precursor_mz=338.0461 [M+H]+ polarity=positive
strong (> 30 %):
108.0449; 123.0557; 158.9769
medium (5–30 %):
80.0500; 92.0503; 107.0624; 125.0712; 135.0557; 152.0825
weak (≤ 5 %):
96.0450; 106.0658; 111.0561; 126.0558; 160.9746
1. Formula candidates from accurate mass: C10H10ClF2N5O4 (-0.3 ppm), C15H13Cl2N3O2 (+1.0 ppm), C13H9ClF5N3 (-5.0 ppm), C21H8ClN3 (-5.5 ppm); 105 CHNOPSFCl formulas within 10 ppm
2. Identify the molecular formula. C15H13Cl2N3O2
3. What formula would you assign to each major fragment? 158.9769 C7H5Cl2+; 123.0557 C6H7N2O+; 108.0449 C6H6NO+
4. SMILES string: O=C(Cc1cccc(Cl)c1Cl)N1CCc2nc[nH]c(=O)c2C1
5. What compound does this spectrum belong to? 6-[2-(2,3-dichlorophenyl)acetyl]-3H,4H,5H,6H,7H,8H-pyrido[4,3-d]pyrimidin-4-one
6. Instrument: Bruker timsTOF Pro 2
7. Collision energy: 40 eV
8. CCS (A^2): 171.4
